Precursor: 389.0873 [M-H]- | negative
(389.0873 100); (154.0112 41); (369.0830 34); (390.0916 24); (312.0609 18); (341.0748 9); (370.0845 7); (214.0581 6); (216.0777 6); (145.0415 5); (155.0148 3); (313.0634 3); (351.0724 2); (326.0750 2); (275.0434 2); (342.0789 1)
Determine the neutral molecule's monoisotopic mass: 390.0940
Molecular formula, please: C18H13F3N4O3
Can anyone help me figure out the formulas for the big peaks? 369.0830 C18H11F2N4O3-, 216.0777 C11H10N3O2-, 154.0112 C7H2F2NO-
Functional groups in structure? amide; benzene ring; aryl fluoride
What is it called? 2-[N-methyl-1-(4-oxo-3,4-dihydrophthalazin-1-yl)formamido]-N-(2,3,4-trifluorophenyl)acetamide
Structure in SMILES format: C(C(=O)Nc1ccc(F)c(F)c1F)N(C)C(=O)c1n[nH]c(=O)c2ccccc12
Instrument: Bruker timsTOF Pro 2
Energy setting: 20 eV
CCS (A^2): 182.2
